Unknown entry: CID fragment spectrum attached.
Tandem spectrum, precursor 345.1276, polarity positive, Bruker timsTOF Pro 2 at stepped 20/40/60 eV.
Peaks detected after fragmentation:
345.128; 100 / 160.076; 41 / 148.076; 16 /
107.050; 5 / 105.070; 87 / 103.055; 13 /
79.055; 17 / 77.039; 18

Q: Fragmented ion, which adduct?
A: [M+H]+
Q: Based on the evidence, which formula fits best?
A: C18H20N2O3S
Q: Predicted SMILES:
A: c1ccccc1CCS(=O)(=O)NCCc1nc2c(C)cccc2o1
